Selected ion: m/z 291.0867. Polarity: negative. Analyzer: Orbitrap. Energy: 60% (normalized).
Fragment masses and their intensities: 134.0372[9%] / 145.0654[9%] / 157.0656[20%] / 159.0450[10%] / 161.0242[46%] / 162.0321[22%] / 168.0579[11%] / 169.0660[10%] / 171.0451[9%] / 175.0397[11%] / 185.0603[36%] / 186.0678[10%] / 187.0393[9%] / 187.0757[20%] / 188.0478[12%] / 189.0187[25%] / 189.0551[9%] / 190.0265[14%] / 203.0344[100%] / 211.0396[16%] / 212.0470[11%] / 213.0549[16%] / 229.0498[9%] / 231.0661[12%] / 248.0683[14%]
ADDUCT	[M-H]-
FORMULA	C15H16O6
CLASS	Organoheterocyclic compounds > Benzopyrans > 2-benzopyrans
SMILES	COc1cc(O)c2c(c1)C1=CC(O)C(O)CC1(C)OC2=O
NAME	Altenuene
MAIN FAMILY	Pleosporaceae
